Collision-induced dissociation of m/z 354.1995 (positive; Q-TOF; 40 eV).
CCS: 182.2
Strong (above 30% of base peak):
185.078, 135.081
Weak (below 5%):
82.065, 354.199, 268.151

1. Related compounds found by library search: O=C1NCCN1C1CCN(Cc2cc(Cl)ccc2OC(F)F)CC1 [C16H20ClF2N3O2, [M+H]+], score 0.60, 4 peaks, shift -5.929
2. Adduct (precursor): [M+H]+
3. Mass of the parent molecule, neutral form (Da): 353.1915
4. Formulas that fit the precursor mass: C18H25F2N3O2 (+2.1 ppm), C13H28FN5O3S (+7.2 ppm), C17H33ClFNOS (-9.4 ppm); 35 CHNOPSFCl formulas within 10 ppm
5. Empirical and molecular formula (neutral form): C18H25F2N3O2
6. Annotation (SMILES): Cc1cc(CN2CCC(N3CCNC3=O)CC2)cc(C)c1OC(F)F
